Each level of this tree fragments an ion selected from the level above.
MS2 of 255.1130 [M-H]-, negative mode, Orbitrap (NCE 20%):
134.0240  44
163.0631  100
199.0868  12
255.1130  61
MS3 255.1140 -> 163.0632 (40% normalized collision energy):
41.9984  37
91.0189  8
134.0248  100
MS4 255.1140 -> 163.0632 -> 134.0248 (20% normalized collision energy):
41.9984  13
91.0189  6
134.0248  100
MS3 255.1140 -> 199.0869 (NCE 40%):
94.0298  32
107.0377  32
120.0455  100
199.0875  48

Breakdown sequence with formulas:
C15H15N2O2- -(C6H6N)-> C9H9NO2- -(C2H5)-> C7H4NO2-
C15H15N2O2- -(C3H4O)-> C12H11N2O-
Q: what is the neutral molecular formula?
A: C15H16N2O2
Q: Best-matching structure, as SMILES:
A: CCC(=O)Nc1cccc(OCc2cccnc2)c1
